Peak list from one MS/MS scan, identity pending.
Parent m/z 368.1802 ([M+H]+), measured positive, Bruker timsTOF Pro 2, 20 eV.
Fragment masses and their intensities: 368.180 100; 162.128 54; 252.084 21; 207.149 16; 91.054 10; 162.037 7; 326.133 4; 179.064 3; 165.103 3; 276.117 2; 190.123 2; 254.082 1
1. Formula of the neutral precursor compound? C21H25N3OS
2. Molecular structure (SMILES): CC(C)N(CC(=O)NCCc1nc2ccccc2s1)Cc1ccccc1
3. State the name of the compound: N-[2-(1,3-benzothiazol-2-yl)ethyl]-2-[benzyl(propan-2-yl)amino]acetamide
